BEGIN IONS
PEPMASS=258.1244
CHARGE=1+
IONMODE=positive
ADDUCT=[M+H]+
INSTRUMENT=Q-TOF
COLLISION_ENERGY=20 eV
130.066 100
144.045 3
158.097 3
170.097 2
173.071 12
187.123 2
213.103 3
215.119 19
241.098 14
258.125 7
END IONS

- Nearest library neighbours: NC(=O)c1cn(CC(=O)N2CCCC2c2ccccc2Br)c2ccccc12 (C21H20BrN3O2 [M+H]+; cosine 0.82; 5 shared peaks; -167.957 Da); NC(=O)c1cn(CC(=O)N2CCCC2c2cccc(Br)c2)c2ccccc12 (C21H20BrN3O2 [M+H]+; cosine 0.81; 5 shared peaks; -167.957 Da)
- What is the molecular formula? C14H15N3O2
- Identify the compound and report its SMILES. NC(=O)c1cn(CC(=O)NC2CC2)c2ccccc12
